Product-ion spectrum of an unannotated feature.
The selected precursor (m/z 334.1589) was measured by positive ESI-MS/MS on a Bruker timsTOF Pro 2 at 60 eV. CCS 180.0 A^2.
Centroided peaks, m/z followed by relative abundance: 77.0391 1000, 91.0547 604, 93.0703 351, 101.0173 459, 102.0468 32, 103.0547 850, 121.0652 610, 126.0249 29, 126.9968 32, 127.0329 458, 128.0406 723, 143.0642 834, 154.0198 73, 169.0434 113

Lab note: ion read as [M+H]+, so M = 334.1589 - 1.0073 = 333.1516 Da.
10 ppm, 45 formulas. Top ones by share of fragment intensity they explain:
C10H23N9S2 -0.5 ppm, 87%
C17H23N3O2S +1.6 ppm, 100%
C14H24FN3O3S -1.9 ppm, 100%
C10H20FN9OS +6.2 ppm, 100%
Tied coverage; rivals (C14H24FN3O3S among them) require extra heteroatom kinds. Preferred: C17H23N3O2S, +1.6 ppm, RDBE 8.
Main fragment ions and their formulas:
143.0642 C6H11N2S+, loss of C11H13NO2
128.0406 C5H8N2S+, loss of C12H16NO2
121.0652 C8H9O+, loss of C9H15N3OS
103.0547 C8H7+, loss of C9H17N3O2S
77.0391 C6H5+, loss of C11H19N3O2S; phenyl
Here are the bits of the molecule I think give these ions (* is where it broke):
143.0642 *Nc1ncc(C(C)C)s1
121.0652 *C(C)c1cccc(O)c1
103.0547 *c1cccc(C(*)C)c1
77.0391 *c1cccc(*)c1
What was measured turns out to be CCN(C(=O)Nc1ncc(C(C)C)s1)C(C)c1cccc(O)c1, i.e. C17H23N3O2S.
